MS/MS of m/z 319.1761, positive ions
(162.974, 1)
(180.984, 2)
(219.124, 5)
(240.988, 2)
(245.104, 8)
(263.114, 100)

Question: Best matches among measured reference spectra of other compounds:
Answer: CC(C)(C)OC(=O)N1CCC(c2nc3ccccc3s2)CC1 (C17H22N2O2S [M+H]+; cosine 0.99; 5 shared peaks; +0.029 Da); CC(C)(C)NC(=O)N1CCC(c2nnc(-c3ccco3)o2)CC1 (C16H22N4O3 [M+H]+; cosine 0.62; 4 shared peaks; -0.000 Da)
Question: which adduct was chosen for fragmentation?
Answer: [M+H]+
Question: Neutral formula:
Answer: C16H22N4O3
Question: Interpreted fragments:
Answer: 263.114 C12H15N4O3+; 245.104 C12H13N4O2+; 219.124 C11H15N4O+
Question: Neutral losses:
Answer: C4H8 (butene) to 263.114, C5H8O2 (a Boc group, as isobutene + CO2) to 219.124
Question: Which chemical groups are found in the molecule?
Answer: carbamate, pyridine, piperidine, imidazole
Question: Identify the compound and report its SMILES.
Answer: CC(C)(C)OC(=O)N1CCC(n2c(=O)[nH]c3ncccc32)CC1
Question: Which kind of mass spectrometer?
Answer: Orbitrap ID-X
Question: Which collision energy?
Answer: NCE 15%
